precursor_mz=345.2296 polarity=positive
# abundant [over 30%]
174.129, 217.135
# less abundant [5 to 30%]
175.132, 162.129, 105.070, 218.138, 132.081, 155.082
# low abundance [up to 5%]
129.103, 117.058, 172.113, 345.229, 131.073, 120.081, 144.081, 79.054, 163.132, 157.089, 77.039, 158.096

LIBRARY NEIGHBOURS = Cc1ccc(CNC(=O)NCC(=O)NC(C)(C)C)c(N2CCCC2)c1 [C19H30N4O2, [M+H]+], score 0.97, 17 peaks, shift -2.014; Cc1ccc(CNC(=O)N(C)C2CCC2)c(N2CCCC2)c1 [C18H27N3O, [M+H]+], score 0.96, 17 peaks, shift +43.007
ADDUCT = [M+H]+
CANDIDATE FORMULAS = C18H33ClN2O2 (-2.1 ppm), C19H28N4O2 (+3.2 ppm), C16H32N4O2S (-6.6 ppm); 21 CHNOPSFCl formulas within 10 ppm
FORMULA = C19H28N4O2
SMILES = Cc1ccc(CNC(=O)NCC(=O)N2CCCC2)c(N2CCCC2)c1
INSTRUMENT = Bruker timsTOF Pro 2
COLLISION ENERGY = 20/40/60 eV combined
CCS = 187.5
